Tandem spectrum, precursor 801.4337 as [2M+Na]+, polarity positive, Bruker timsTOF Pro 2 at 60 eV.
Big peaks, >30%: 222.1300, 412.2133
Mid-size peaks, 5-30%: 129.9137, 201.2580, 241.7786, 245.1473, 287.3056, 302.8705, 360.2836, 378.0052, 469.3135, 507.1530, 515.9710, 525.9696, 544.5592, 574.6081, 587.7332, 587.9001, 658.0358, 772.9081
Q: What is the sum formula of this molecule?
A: C20H28FN5O2
Q: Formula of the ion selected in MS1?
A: C40H56F2N10NaO4+
Q: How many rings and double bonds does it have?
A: 9
